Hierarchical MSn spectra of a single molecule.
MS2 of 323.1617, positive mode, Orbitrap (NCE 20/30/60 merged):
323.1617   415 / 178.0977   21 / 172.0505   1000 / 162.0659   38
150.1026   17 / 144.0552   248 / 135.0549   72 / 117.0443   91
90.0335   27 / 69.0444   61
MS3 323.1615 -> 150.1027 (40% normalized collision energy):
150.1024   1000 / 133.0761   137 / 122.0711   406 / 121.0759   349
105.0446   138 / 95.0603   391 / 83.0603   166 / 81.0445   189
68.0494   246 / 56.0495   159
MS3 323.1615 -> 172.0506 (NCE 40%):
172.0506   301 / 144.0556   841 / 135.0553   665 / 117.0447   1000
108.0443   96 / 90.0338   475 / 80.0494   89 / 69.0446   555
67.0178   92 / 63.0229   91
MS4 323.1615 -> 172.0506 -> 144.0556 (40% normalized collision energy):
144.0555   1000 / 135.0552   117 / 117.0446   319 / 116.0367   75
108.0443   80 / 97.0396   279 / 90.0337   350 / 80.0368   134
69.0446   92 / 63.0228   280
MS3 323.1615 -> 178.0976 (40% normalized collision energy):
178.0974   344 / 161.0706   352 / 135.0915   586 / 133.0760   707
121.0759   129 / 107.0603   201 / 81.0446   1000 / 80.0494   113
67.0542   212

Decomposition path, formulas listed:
C17H19N6O+ -(C9H7N3O)-> C8H12N3+
C17H19N6O+ -(C8H13N3)-> C9H6N3O+ -(CO)-> C8H6N3+
C17H19N6O+ -(C8H7N3)-> C9H12N3O+
{"adduct": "[M+H]+", "formula": "C17H18N6O", "smiles": "c1cc(-n2cccn2)ncc1C(=O)N1CCCC(c2ccn[nH]2)C1"}
